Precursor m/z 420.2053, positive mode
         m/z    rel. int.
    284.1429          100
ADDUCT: [M+H]+
FORMULA: C20H29N5O3S
FRAGMENTS: 284.1429 C13H22N3O2S+
SMILES: n1nc(OCC2CCN(S(=O)(=O)c3cn(C)c(C(C)C)n3)CC2)cc2c1CCC2
INSTRUMENT: Orbitrap ID-X
COLLISION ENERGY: NCE 15
